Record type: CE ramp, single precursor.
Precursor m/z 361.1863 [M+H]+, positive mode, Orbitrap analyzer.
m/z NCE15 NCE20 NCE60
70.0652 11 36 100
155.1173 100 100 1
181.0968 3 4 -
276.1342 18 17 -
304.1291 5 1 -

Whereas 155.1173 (C8H15N2O+) is the most intense fragment under gentle conditions, 70.0652 (C4H8N+) prevails under harsh ones.
1. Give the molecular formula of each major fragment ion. 276.1342 C14H18N3O3+; 155.1173 C8H15N2O+; 70.0652 C4H8N+
2. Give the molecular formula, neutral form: C18H24N4O4
3. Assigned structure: NC(=O)COc1cccc(CNC(=O)N2CCCC2C(=O)NC2CC2)c1
